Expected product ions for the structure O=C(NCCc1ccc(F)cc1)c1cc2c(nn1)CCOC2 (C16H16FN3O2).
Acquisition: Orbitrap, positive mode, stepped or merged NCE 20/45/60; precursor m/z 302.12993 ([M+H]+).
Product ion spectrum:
         m/z       I(rel)   annotation
======================================
    77.03826            8        C6H5+
    80.04914            4
   103.05392           51        C8H7+
   107.06006           10      C6H7N2+
   123.06017           79       C8H8F+
   302.12995          100 C16H17FN3O2+
